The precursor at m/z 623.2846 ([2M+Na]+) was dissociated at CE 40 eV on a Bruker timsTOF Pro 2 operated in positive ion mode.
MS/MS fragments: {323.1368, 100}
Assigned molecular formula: C17H20N2O3
What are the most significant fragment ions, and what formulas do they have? 323.1368 C17H20N2NaO3+
